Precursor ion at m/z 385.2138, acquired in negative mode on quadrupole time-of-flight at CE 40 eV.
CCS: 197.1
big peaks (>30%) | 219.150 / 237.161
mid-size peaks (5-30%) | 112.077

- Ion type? [M-H]-
- exact_mass_neutral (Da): 386.2206
- Chemical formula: C22H30N2O4
- Fragment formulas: 237.161 C13H21N2O2-; 219.150 C13H19N2O-; 112.077 C6H10NO-
- Known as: 3-[(4-cyclopentaneamidocyclohexyl)formamido]-2-phenylpropanoic acid
- Output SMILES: O=C(NCC(C(=O)O)c1ccccc1)C1CCC(NC(=O)C2CCCC2)CC1
